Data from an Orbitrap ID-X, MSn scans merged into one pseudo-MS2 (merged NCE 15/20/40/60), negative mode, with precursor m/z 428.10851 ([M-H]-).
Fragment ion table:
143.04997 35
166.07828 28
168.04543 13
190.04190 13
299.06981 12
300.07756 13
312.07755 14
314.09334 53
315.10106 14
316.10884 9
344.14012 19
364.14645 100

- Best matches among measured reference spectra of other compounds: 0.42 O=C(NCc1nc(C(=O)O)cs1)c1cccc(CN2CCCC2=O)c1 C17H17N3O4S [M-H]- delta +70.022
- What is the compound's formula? C21H20FN3O4S
- What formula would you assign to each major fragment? 364.14645 C21H19FN3O2-, 344.14012 C21H18N3O2-, 316.10884 C19H14N3O2-, 314.09334 C19H12N3O2-, 168.04543 C11H6NO-, 166.07828 C8H9FN3-, 143.04997 C10H7O-
- Enter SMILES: c1cc2ccccc2c(C(=O)Nc2cc3c(cc2F)N(C)S(=O)(=O)N3C)c1OCC
